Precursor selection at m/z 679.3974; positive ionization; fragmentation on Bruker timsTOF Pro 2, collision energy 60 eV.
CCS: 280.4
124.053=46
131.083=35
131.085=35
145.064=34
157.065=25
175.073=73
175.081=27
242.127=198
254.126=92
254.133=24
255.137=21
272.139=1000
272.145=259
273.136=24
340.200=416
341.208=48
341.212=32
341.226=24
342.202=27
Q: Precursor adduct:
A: [2M+H]+
Q: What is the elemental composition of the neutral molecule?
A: C20H25N3O2
Q: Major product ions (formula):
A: 272.139 C15H18N3O2+; 242.127 C14H16N3O+; 145.064 C10H9O+; 131.085 C10H11+
Q: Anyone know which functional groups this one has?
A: amide, benzene ring, pyrazole
Q: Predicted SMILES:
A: n1(C2CCCC2)ncc(NC(=O)c2cccc(C3CCOC3)c2)c1C
